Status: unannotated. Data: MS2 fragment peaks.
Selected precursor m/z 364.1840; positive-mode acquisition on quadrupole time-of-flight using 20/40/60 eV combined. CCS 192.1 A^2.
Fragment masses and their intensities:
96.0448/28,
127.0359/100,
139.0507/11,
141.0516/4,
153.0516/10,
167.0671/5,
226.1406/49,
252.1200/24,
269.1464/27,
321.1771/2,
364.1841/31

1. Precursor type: [M+H]+
2. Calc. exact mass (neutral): 363.1758
3. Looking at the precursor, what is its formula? C19H24F2N3O2+
4. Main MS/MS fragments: 226.1406 C13H18F2N+; 127.0359 C7H5F2+; 96.0448 C5H6NO+
5. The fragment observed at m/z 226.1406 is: C13H18F2N+
6. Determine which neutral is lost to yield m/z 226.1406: C6H6N2O2
7. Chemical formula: C19H23F2N3O2
8. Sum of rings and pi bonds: 9
9. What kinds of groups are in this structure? urea, benzene ring, piperidine, aryl fluoride
10. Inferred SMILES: Cc1ocnc1CNC(=O)N1CCC(CCc2ccc(F)cc2F)CC1
